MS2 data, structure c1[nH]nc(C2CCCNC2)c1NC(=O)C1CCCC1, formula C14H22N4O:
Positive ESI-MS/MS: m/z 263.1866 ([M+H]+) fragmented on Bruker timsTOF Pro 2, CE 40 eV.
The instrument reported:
BIG PEAKS: 69.071 [C5H9+], 70.066 [C4H8N+], 98.072, 150.103 [C8H12N3+], 167.129 [C8H15N4+]. MID-SIZE PEAKS: 81.045 [C4H5N2+], 96.056 [C4H6N3+], 121.076 [C7H9N2+], 123.092 [C7H11N2+], 133.076 [C8H9N2+], 138.103 [C7H12N3+], 148.087 [C8H10N3+], 165.114 [C8H13N4+], 194.129 [C10H16N3O+], 228.150 [C14H18N3+], 263.187 [C14H23N4O+].
